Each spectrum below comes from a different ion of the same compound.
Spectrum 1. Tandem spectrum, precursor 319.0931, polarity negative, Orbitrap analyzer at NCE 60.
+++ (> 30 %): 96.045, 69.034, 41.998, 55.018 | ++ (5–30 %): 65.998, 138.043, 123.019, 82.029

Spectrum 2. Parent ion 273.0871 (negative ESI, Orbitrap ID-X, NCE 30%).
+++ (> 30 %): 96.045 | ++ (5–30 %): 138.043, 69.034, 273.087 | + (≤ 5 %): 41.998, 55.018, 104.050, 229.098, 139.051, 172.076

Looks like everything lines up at 274.0949 from 319.0931 as [M+HCOO]-, 274.0944 from 273.0871 as [M-H]- neutral.
FORMULA	C14H14N2O4
FRAGMENTS	from the [M-H]- precursor, 229.098 C13H13N2O2-; 138.043 C6H6N2O2-; 104.050 C7H6N-; 96.045 C5H6NO-; 41.998 CNO-
SMILES	Cc1noc(C)c1C(=O)NCc1cccc(C(=O)O)c1
